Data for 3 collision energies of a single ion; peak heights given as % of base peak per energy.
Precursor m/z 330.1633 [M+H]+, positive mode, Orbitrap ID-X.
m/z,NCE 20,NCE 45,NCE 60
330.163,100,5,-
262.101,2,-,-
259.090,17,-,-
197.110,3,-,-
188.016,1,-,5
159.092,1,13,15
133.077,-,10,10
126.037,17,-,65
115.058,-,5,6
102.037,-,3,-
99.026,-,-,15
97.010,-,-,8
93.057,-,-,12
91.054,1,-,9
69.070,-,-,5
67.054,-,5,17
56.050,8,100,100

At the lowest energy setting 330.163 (C18H24N3OS+) is the base peak; at the highest, 56.050 (C3H6N+) is.
Question: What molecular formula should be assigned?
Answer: C18H23N3OS
Question: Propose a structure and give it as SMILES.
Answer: Cc1nc2ccccc2n1C1CN(C(=O)CSC2CCCC2)C1
